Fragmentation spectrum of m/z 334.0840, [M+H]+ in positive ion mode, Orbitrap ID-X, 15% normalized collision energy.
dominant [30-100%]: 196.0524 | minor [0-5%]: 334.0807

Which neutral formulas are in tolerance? C17H16ClNO4 (-0.2 ppm), C14H18F2NO2PS (+1.0 ppm), C13H14F3N3O2S (+2.5 ppm); 39 CHNOPSFCl formulas within 5 ppm
Determine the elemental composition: C17H16ClNO4
Ring/double-bond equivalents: 10
Structural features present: amide; benzene ring; aryl chloride
Output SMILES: O=C(Cc1ccc(Cl)cc1)NCCOc1ccc2c(c1)OCO2
